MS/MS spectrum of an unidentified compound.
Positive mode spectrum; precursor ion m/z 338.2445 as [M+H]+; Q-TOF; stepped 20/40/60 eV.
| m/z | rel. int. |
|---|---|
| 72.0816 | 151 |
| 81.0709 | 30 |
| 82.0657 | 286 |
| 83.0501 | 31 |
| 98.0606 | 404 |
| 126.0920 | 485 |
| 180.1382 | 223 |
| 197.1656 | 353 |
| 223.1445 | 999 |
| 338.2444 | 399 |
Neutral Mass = 337.2365
Precursor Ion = C18H32N3O3+
Formula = C18H31N3O3
Groups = amide, alcohol, urea, piperidine, pyrrolidine
Smiles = O=C(CC1CCN(C(=O)NC2CCC(O)CC2)CC1)N1CCCC1
